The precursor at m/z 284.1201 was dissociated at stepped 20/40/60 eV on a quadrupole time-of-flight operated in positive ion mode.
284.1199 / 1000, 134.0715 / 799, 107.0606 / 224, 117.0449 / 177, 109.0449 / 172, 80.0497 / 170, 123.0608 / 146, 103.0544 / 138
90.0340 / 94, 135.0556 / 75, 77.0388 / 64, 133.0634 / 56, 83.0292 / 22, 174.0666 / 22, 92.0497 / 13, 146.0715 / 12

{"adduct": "[M+H]+", "candidate_formulas": "C10H22ClN3O2S (+2.5 ppm), C16H14FN3O (+2.6 ppm), C15H19ClFNO (-3.9 ppm), C10H16F3N3O3 (-5.5 ppm), C12H23Cl2NO2 (+7.9 ppm); 21 CHNOPSFCl formulas within 10 ppm", "formula": "C16H14FN3O", "fragments": "134.0715 C7H8N3+; 117.0449 C7H5N2+; 109.0449 C7H6F+", "diagnostic_ions": "109.0449 = fluorobenzyl, 77.0388 = phenyl", "smiles": "c1cc(NC(=O)CCc2ccccc2F)c2[nH]ncc2c1"}
